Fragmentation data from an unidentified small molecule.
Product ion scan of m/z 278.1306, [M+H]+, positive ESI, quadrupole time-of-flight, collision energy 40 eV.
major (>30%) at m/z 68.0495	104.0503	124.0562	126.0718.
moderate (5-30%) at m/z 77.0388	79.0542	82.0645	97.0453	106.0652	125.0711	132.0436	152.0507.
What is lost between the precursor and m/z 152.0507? C6H10N2O
Formula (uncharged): C14H16FN3O2
double_bond_equivalents: 8
Inferred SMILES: c1cc(C)c(F)c(NC(=O)C(=O)N(C)C(C)CC#N)c1
